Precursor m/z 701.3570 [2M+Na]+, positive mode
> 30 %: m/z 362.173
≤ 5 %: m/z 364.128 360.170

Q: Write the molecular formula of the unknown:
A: C21H25NO3
Q: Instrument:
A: Bruker timsTOF Pro 2
Q: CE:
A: 20 eV
Q: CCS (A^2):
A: 261.3
